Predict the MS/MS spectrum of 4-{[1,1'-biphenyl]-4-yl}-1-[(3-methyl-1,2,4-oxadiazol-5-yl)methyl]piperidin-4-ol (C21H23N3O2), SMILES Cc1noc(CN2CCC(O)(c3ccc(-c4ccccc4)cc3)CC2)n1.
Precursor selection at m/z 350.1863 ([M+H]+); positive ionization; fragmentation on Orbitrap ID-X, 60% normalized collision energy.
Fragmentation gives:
strong (>30%): 42.0337 [C2H4N+] 69.0444 [C3H5N2+] 126.0660 [C5H8N3O+]
medium (5-30%): 56.0492 [C3H6N+] 57.0445 [C2H5N2+] 84.0804 [C5H10N+] 178.0779 [C14H10+] 179.0856 [C14H11+] 204.0937 [C16H12+] 219.1172 [C17H15+]
weak (<5%): 44.0493 [C2H6N+] 191.0858 [C15H11+]
